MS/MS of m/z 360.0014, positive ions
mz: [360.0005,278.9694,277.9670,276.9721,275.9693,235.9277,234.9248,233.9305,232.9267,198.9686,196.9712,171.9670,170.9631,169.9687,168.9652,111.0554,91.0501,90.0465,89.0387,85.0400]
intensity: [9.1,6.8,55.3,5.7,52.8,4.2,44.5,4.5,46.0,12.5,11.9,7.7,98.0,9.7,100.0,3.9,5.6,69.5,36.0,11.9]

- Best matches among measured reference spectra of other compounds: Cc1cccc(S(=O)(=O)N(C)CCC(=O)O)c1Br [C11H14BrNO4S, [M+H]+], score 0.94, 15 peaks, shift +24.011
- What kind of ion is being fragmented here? [M+H]+
- From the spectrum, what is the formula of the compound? C12H14BrN3O3S
- Precursor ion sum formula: C12H15BrN3O3S+
- Annotated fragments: 275.9693 C9H11BrNO2S+; 168.9652 C7H6Br+; 90.0465 C7H6+
- Structure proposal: CC(NS(=O)(=O)c1ccc(Br)c(C)c1)c1nc(C)no1
- Name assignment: 4-bromo-3-methyl-N-[1-(3-methyl-1,2,4-oxadiazol-5-yl)ethyl]benzene-1-sulfonamide
- Which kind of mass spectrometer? Bruker timsTOF Pro 2
- Collision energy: stepped 20/40/60 eV
- Collision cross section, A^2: 172.9
